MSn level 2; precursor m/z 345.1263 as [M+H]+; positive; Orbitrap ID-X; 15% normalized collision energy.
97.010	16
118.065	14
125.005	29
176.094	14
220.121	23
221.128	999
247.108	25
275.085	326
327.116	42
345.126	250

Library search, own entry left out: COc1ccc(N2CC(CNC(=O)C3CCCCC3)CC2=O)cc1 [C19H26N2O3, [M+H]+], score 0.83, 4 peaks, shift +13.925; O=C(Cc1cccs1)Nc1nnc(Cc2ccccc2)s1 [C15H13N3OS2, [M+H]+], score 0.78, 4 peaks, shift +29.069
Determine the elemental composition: C18H20N2O3S
Which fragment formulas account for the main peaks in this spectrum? 327.116 C18H19N2O2S+, 275.085 C14H15N2O2S+, 221.128 C12H17N2O2+
Candidate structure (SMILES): O=C(Cc1cccs1)Nc1ccc2c(c1)N(C)C(=O)C(C)(C)CO2
